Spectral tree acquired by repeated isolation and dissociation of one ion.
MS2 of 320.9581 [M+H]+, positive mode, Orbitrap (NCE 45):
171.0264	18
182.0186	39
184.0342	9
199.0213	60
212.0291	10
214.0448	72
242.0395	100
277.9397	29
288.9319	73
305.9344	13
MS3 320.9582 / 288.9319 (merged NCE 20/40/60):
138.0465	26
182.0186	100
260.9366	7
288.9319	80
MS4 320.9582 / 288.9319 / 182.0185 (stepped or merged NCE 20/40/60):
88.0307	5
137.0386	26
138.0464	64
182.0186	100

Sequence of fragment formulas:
C14H10BrO2S+, minus CH4O gives C13H6BrOS+, minus CBrO gives C12H6S+
{"formula": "C14H9BrO2S", "smiles": "COc1cc2ccccc2c(=O)c2cc(Br)sc12"}
